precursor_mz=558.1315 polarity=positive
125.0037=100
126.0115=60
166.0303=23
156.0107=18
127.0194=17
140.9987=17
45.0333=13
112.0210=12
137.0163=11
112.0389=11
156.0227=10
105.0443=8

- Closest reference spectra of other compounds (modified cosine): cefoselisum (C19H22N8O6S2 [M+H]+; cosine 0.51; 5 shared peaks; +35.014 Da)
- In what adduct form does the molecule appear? [M+H]+
- Candidate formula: C21H27N5O9S2
- Which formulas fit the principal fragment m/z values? 166.0303 C6H6N4S+; 156.0107 C6H6NO2S+; 127.0194 C4H5N3S+; 126.0115 C4H4N3S+; 125.0037 C4H3N3S+
- Name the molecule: cefpodoxime proxetil
- Report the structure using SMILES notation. COCC1=C(C(=O)OC(C)OC(=O)OC(C)C)N2C(=O)C(NC(=O)C(=NOC)c3csc(N)n3)C2SC1
- Which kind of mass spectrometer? Orbitrap ID-X
- Energy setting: 60% (normalized)
